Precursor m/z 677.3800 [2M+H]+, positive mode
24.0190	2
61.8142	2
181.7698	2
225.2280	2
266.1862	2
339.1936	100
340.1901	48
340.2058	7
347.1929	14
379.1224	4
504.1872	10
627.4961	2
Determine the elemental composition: C18H22N6O. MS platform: Bruker timsTOF Pro 2. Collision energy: 20 eV. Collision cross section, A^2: 244.8.
